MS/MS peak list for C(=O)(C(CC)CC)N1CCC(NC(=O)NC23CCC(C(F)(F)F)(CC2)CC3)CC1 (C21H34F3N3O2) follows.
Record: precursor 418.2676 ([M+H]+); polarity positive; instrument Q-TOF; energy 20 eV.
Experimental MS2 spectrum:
abundant (>30%): [199.1812]
less abundant (5-30%): [418.2687, 225.1603, 194.1157]
low abundance (<5%): [101.1078, 320.1943]
Ion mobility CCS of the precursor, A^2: 203.6
